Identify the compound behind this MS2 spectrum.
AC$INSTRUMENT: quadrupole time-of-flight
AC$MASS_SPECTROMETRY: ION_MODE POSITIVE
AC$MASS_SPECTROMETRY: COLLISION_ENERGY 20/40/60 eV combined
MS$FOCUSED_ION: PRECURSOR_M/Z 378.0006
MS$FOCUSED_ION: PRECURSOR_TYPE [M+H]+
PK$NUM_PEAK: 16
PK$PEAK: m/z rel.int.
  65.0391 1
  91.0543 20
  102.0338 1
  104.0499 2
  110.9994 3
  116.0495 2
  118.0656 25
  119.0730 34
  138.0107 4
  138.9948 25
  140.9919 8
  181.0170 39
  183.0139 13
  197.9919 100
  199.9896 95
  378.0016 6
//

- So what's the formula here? C16H13BrClN3O
- Elucidated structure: Cc1ccc(NCc2nnc(-c3ccccc3Cl)o2)c(Br)c1
